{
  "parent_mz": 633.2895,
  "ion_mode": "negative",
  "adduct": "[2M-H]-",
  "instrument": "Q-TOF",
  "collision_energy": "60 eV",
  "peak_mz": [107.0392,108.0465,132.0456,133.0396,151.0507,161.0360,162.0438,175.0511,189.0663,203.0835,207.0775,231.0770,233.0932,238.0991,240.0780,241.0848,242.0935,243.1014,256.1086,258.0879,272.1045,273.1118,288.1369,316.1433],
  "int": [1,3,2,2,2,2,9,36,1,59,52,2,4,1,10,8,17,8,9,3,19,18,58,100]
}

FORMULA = C15H19N5O3
FRAGMENTS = 316.1433 C15H18N5O3-; 233.0932 C12H13N2O3-; 207.0775 C10H11N2O3-; 203.0835 C11H11N2O2-; 175.0511 C9H7N2O2-; 108.0465 C6H6NO-
RDBE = 9
SMILES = COC1CN(C(=O)c2cc(C)nc(O)c2)CC1c1cn(C)nn1
